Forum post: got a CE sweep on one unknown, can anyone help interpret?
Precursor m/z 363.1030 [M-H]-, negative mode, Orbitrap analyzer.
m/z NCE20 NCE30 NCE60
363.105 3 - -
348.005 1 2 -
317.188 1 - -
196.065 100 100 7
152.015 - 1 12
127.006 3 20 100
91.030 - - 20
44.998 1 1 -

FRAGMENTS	196.065 C9H11ClN3-; 91.030 C5H3N2-
FORMULA	C17H18ClFN4O2
SMILES	COc1ccc(NC(=O)N2CCN(c3ccncc3Cl)CC2)cc1F
